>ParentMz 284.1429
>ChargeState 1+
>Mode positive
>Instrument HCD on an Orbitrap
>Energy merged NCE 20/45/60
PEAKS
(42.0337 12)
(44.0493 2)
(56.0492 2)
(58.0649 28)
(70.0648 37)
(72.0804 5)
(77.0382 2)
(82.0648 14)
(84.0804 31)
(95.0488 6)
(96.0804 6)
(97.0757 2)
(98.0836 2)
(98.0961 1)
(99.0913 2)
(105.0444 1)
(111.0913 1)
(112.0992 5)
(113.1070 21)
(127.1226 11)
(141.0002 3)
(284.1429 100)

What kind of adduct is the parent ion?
[M+H]+
From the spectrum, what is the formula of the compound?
C13H21N3O2S
What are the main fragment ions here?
113.1070 C6H13N2+; 84.0804 C5H10N+; 82.0648 C5H8N+; 70.0648 C4H8N+; 58.0649 C3H8N+
SMILES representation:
CN1CCN(C)C(CNS(=O)(=O)c2ccccc2)C1
